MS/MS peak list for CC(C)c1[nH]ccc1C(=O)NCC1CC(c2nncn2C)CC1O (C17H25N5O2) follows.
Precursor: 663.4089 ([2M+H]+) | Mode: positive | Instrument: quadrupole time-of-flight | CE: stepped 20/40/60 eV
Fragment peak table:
[136.0766, 32] (C8H10NO+);[179.1301, 5] (C9H15N4+);[197.1408, 26] (C9H17N4O+);[223.1198, 3] (C10H15N4O2+);[314.1981, 2] (C17H24N5O+);[332.2088, 100] (C17H26N5O2+)
